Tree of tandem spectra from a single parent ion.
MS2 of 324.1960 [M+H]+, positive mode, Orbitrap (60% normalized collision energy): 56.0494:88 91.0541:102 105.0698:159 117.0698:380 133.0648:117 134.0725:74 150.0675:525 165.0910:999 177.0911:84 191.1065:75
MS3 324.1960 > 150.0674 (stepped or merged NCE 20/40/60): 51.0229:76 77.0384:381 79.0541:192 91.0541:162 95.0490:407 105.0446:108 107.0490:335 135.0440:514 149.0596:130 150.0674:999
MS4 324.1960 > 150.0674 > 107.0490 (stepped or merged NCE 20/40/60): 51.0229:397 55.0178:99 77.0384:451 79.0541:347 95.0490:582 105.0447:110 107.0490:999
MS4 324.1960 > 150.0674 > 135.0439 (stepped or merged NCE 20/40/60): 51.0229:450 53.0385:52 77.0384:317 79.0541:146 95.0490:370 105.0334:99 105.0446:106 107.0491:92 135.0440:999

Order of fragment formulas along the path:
C21H26NO2+ -(C12H16N)-> C9H10O2+ -(C2H3O)-> C7H7O+
C21H26NO2+ -(C12H16N)-> C9H10O2+ -(CH3)-> C8H7O2+
{"formula": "C21H25NO2", "smiles": "COc1cc2c(cc1OC)C1CC(c3ccccc3)CCN1CC2"}
